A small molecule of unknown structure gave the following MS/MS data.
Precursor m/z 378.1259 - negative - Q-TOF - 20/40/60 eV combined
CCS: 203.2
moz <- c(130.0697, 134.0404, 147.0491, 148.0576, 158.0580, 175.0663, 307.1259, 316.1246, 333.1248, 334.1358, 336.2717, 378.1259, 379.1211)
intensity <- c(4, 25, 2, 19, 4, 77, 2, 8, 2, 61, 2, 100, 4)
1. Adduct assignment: [M-H]-
2. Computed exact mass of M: 379.1332
3. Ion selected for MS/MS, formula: C21H17FN3O3-
4. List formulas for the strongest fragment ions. 334.1358 C20H17FN3O-, 316.1246 C20H15FN3-
5. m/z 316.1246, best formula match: C20H15FN3-
6. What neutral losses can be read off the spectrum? CO2 (carbon dioxide) to 334.1358
7. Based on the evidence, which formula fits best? C21H18FN3O3
8. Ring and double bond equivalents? 14
9. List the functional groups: carboxylic acid, amide, benzene ring, pyrazole, aryl fluoride
10. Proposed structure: Cc1cc(F)ccc1-n1ccc(C(=O)N2Cc3ccccc3CC2C(=O)O)n1
